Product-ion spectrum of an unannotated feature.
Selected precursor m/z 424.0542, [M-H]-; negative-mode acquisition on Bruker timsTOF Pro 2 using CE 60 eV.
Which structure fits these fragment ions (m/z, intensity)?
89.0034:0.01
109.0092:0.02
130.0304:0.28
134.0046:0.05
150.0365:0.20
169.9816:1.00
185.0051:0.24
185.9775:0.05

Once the [M-H]- adduct is accounted for, M = 424.0542 + 1.0073 = 425.0615 Da.
Taking C18H17ClFN3O4S from the 266 candidates at 10 ppm (+0.6 ppm error, RDBE 11).
Fragment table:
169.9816 C7H2ClFNO-, loss of C11H14N2O3S
150.0365 C8H5FNO-, loss of C10H11ClN2O3S
134.0046 C7HFNO-, loss of C11H15ClN2O3S
130.0304 C8H4NO-, loss of C10H12ClFN2O3S
Interpreted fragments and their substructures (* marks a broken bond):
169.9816 *C(=O)Nc1cc(F)c(*)cc1Cl
150.0365 *c1cc(*)c(NC(C)=O)cc1F
It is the C18H17ClFN3O4S compound drawn as CC(=O)Nc1cc(F)c(S(=O)(=O)N2c3ccccc3NC(=O)C2(C)C)cc1Cl.
